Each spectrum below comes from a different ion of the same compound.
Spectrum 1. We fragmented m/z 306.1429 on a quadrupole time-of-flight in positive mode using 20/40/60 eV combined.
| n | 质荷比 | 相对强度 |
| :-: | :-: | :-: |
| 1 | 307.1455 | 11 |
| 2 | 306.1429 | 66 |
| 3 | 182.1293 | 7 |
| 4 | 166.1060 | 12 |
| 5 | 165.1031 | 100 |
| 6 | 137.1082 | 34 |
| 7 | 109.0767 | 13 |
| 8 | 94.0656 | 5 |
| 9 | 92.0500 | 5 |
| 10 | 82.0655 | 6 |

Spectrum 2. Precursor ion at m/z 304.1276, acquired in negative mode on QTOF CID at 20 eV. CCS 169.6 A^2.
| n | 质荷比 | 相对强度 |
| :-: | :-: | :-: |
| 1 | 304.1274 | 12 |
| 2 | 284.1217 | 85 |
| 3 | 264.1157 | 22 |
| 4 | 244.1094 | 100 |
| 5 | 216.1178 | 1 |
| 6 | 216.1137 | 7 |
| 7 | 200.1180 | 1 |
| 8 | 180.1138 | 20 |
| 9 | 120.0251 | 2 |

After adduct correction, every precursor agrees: 305.1356 from 306.1429 as [M+H]+, 305.1349 from 304.1276 as [M-H]-.
1. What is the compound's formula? C13H18F3N3O2
2. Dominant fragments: from the [M+H]+ precursor, 182.1293 C9H16N3O+
3. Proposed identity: N-[(5,6-diethyl-3-oxo-2,3-dihydropyridazin-4-yl)methyl]-3,3,3-trifluoro-2-methylpropanamide
4. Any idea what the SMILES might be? CCc1n[nH]c(=O)c(CNC(=O)C(C)C(F)(F)F)c1CC
